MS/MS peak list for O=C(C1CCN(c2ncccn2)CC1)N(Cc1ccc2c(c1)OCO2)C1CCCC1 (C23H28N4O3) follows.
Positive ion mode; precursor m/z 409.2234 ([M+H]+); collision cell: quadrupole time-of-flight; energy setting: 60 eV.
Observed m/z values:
135.045[999] = C8H7O2+
77.039[130] = C6H5+
105.034[63] = C7H5O+
79.055[59] = C6H7+
108.056[21] = C5H6N3+
